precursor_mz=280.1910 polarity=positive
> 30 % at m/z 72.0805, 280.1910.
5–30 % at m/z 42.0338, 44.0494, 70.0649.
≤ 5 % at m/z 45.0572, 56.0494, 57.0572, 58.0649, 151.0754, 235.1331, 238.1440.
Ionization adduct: [M+H]+
Which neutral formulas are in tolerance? C16H25NO3 (+1.0 ppm), C14H27F2NS (+1.8 ppm), C10H26N5O2P (+4.7 ppm); 6 CHNOPSFCl formulas within 5 ppm
Proposed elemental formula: C16H25NO3
Chemical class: Monoterpenoids
Tentative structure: CC(=O)Oc1cc(C(C)C)c(OCCN(C)C)cc1C
So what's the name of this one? Moxisylyte
Instrument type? Orbitrap ID-X
Which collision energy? stepped or merged NCE 15/20/30/60
